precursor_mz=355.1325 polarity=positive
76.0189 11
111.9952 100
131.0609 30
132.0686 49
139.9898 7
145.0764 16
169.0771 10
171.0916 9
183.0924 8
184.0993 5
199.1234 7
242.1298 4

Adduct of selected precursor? [M+H]+. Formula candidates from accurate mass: C19H19ClN4O (+1.4 ppm), C8H22Cl2F2N8O (-2.7 ppm), C13H24Cl2N4O3 (+7.6 ppm), C19H24F2S2 (-10.0 ppm); 90 CHNOPSFCl formulas within 10 ppm. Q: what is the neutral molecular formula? C19H19ClN4O. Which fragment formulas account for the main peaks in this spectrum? 145.0764 C9H9N2+; 132.0686 C8H8N2+; 131.0609 C8H7N2+; 111.9952 C5H3ClN+; 76.0189 C5H2N+. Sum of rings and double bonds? 12. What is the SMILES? O=C(c1ccc(Cl)cn1)N1CCC(Cc2nc3ccccc3[nH]2)CC1. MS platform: Bruker timsTOF Pro 2. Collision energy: 60 eV. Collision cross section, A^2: 183.8.
